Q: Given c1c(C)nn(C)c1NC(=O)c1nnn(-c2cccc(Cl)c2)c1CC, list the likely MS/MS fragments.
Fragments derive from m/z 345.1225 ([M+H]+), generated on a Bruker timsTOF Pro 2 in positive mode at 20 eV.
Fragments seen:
317.1166 100
138.0666 84 C6H8N3O+
345.1228 62 C16H18ClN6O+
112.0873 53 C5H10N3+
289.1213 40
110.0716 30 C5H8N3+
281.1397 27
CCS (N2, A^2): 189.2
